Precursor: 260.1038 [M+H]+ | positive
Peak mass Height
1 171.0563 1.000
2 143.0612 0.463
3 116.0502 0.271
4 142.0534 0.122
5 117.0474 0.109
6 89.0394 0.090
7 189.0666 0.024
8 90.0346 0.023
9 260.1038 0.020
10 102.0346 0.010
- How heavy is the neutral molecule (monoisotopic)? 259.0957
- Candidate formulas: C13H13N3O3 (+3.2 ppm), C10H17ClF3NO (+5.6 ppm), C7H15F2N3O5 (-5.6 ppm), C8H19F2N3S2 (-9.0 ppm); 22 CHNOPSFCl formulas within 10 ppm
- What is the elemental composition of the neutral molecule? C13H13N3O3
- functional_groups: carboxylic acid, amide, benzene ring, pyrazole
- SMILES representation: CC(NC(=O)c1cccc(-n2cccn2)c1)C(=O)O
- Instrument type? Bruker timsTOF Pro 2
- Which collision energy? 20/40/60 eV combined
- CCS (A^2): 164.7
